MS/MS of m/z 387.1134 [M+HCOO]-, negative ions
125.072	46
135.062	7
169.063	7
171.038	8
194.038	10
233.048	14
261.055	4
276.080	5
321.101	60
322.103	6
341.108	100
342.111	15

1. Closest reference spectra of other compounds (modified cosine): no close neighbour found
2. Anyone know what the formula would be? C16H20ClFN2O3
3. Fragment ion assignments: 341.108 C16H19ClFN2O3-; 321.101 C16H18ClN2O3-; 276.080 C15H15ClNO2-; 233.048 C12H10ClN2O-; 194.038 C10H9ClNO-; 171.038 C9H9ClF-; 135.062 C9H8F-; 125.072 C6H9N2O-
4. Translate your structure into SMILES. CC(C)(C(=O)N1CCCC(O)(C(N)=O)C1)c1ccc(Cl)cc1F
5. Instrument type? Bruker timsTOF Pro 2
6. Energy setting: stepped 20/40/60 eV
7. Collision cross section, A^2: 182.2
